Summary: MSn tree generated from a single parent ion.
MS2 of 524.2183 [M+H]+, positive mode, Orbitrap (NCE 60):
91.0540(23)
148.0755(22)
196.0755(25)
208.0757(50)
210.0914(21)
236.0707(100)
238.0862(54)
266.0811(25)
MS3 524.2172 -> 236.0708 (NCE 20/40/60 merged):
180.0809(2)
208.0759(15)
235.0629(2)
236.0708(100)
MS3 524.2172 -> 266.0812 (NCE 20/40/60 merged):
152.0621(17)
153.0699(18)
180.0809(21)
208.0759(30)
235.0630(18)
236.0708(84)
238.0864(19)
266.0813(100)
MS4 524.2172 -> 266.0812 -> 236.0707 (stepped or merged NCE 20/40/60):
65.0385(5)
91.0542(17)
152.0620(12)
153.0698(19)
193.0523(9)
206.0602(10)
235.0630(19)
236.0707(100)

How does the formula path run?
C31H30N3O5+ -(C16H20N2O3)-> C15H10NO2+
C31H30N3O5+ -(C15H18N2O2)-> C16H12NO3+ -(CH2O)-> C15H10NO2+
Formula: C31H29N3O5
Class: Diazanaphthalenes / Benzodiazines
Smiles: COc1ccc(C2Nc3cccc(O)c3C(=O)N2Cc2ccccc2)cc1COc1ccc(NC(C)=O)cc1
